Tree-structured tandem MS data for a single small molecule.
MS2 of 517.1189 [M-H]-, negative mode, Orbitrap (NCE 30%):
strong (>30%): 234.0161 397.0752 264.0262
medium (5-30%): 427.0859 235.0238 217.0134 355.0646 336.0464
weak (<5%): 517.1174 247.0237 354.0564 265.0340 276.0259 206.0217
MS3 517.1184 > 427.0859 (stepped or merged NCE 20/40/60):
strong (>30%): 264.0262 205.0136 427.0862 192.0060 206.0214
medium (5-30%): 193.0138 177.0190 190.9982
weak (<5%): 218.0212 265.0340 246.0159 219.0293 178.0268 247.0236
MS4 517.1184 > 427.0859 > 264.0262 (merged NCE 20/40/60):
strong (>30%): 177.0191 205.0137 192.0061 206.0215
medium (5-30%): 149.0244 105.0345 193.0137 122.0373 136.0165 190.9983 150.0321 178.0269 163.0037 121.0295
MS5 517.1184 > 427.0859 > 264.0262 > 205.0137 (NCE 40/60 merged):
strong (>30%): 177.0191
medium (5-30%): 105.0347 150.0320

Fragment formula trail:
C21H25O15- -(C3H6O3)-> C18H19O12- -(C6H11O5)-> C12H8O7- -(C2H3O2)-> C10H5O5-
{"formula": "C21H26O15", "class": "Phenylpropanoids and polyketides > Coumarins and derivatives > Coumarin glycosides", "smiles": "O=c1ccc2c(O)c(C3OC(CO)C(O)C(O)C3O)c(O)c(OC3OC(CO)C(O)C(O)C3O)c2o1"}
